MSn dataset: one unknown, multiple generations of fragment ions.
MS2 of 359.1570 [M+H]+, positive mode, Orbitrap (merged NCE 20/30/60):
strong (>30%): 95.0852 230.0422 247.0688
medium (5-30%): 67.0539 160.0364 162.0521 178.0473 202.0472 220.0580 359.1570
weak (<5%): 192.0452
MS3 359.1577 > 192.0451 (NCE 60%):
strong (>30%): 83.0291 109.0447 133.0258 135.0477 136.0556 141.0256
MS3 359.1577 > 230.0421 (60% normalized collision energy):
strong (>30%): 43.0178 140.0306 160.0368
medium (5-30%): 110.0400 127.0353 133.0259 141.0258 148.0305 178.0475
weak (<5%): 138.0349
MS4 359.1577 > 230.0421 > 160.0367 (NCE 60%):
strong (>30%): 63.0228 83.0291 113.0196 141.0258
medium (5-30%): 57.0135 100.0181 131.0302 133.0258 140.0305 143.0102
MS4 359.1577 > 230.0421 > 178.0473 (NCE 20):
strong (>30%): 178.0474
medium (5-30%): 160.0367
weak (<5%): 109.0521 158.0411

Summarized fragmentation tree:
C17H22F3N2O3+ -(C7H15F2NO)-> C10H7FNO2+
C17H22F3N2O3+ -(C7H15NO)-> C10H7F3NO2+ -(C3H2O2)-> C7H5F3N+
1. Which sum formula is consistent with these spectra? C17H21F3N2O3
2. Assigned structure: CC(=O)Nc1cc(C(=O)NC2CCC(CO)CC2)cc(C(F)(F)F)c1
